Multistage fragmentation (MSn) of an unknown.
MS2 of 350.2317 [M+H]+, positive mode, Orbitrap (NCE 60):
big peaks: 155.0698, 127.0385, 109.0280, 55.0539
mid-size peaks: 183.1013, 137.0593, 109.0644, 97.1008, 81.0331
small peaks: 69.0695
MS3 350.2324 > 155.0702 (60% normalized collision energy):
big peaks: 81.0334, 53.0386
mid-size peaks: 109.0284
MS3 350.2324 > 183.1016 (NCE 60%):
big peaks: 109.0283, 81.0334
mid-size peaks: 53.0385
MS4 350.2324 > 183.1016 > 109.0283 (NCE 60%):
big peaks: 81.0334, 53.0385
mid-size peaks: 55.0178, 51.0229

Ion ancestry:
C20H32NO4+ -(C10H17NO)-> C10H15O3+
Q: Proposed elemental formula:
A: C20H31NO4
Q: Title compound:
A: 3,4,5-triethoxy-N-(2-methylcyclohexyl)benzamide
Q: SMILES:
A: CCOc1cc(C(=O)NC2CCCCC2C)cc(OCC)c1OCC
